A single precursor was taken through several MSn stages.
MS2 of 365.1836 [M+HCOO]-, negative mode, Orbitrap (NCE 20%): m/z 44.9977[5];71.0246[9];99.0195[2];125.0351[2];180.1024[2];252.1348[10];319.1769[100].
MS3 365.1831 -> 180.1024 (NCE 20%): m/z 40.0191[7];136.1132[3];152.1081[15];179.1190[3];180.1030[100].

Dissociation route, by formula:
C17H25N4O5- -(C7H11N3O3)-> C10H14NO2-
formula: C16H24N4O3
name: 2-(cyclohexylformamido)-N-[(3-cyclopropyl-1,2,4-oxadiazol-5-yl)methyl]propanamide
smiles: CC(NC(=O)C1CCCCC1)C(=O)NCc1nc(C2CC2)no1
